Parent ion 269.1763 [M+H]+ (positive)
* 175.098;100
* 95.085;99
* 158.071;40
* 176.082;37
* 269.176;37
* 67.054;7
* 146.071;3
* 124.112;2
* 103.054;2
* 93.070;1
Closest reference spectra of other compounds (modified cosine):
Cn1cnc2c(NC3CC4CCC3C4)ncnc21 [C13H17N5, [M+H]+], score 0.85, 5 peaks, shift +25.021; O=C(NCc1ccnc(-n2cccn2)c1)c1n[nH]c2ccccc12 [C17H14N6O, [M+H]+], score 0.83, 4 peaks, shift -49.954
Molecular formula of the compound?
C16H20N4
Connectivity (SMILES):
c1ccc(-n2cnc(CNC3CC4CCC3C4)n2)cc1
Which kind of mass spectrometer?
Orbitrap ID-X
Collision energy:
30% (normalized)
